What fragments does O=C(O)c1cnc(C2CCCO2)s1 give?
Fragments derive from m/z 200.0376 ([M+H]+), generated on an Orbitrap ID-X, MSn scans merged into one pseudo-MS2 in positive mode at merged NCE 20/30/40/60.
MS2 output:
53.0385 <4>;
57.9871 <12>;
58.9949 <11>;
65.0385 <3>;
71.0490 <8>;
78.0337 <11>;
86.0057 <7>;
96.0027 <3>;
96.0443 <15>;
98.0058 <6>;
123.0136 <27>;
129.9956 <14>;
136.0215 <44>;
138.0371 <27>;
156.0113 <3>;
167.0036 <8>;
170.0270 <13>;
180.0114 <40>;
182.0270 <100>;
200.0375 <47>
